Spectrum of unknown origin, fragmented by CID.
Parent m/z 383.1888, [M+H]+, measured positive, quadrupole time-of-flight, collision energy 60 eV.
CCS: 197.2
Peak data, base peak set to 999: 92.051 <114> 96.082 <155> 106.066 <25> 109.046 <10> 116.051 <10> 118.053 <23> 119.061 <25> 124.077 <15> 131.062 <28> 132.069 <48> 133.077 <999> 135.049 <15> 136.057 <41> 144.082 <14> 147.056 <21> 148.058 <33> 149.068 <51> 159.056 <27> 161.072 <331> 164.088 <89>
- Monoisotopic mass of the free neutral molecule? 382.1805
- Assign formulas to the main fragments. 164.088 C10H11FN+, 132.069 C8H8N2+, 96.082 C6H10N+
- Empirical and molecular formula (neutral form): C21H23FN4O2
- DBE: 12
- In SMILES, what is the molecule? O=C1CN(C(=O)CN2CCC(Nc3ccc(F)cc3)CC2)c2ccccc2N1
